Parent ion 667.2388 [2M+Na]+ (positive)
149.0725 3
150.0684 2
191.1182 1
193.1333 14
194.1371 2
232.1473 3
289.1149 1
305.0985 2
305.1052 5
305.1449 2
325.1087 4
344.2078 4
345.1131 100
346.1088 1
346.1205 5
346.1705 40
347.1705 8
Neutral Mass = 322.1241
Formula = C15H16F2N4O2
Fragments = 345.1131 C15H16F2N4NaO2+
Groups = amide, benzene ring, pyrazole
Smiles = CCC(=O)Nc1cccc(C(=O)Nc2c(C(F)F)n[nH]c2C)c1
Name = N-[3-(difluoromethyl)-5-methyl-1H-pyrazol-4-yl]-3-propanamidobenzamide
Instrument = Bruker timsTOF Pro 2
Collision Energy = 20/40/60 eV combined
Ccs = 246.3
